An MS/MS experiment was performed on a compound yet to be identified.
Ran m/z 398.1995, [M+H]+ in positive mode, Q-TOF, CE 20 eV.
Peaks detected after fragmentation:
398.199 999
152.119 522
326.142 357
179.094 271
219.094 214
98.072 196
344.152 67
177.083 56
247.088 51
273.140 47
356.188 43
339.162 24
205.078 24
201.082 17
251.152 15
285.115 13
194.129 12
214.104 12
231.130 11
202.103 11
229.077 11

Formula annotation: C21H24FN5O2. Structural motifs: amide; benzene ring; indole; pyrazole; aryl fluoride. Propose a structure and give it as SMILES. CC(=O)NC(Cc1c[nH]c2cc(F)ccc12)C(=O)Nc1c(C)cnn1CC1CC1.
